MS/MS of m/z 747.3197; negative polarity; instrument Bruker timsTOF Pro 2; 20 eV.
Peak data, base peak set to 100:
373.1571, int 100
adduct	[2M-H]-
formula	C20H23FN2O4
fragments	373.1571 C20H22FN2O4-
